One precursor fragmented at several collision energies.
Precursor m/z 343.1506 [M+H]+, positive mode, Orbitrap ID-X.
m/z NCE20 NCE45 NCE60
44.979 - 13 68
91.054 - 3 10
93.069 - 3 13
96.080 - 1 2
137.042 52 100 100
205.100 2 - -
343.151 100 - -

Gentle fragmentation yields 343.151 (C16H27N2O2S2+) as the main ion, while stronger fragmentation makes 137.042 (C8H9S+) the main ion.
- Assign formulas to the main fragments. 137.042 C8H9S+; 93.069 C7H9+; 91.054 C7H7+; 44.979 CHS+
- Which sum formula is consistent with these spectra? C16H26N2O2S2
- Inferred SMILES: c1(CN2CCC(CNS(=O)(=O)CC)CC2)ccccc1SC
